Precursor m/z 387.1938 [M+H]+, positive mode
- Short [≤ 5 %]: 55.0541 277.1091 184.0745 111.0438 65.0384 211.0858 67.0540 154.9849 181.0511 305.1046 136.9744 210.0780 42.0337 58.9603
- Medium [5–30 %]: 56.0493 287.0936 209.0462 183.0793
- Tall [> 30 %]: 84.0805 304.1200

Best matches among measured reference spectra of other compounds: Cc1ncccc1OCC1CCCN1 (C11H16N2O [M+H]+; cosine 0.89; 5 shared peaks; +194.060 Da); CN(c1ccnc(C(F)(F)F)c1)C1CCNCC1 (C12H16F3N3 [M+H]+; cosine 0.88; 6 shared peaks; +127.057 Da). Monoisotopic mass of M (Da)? 386.1855. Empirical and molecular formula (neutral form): C22H22N6O. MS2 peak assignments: 304.1200 C17H14N5O+; 84.0805 C5H10N+; 56.0493 C3H6N+. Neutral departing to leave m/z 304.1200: C5H9N. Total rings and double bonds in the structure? 15. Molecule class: Diphenylethers. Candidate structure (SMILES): Nc1ncnc2c1c(-c1ccc(Oc3ccccc3)cc1)nn2C1CCCNC1. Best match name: Btk inhibitor 1. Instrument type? Orbitrap ID-X. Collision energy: NCE 60.
